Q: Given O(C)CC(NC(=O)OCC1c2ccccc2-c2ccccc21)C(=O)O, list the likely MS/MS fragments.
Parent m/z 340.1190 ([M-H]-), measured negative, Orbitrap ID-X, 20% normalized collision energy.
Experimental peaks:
# +++, 30-100%
118.050 [C4H8NO3-],144.029 [C5H6NO4-]
# ++, 5-30%
75.008,100.040 [C4H6NO2-]
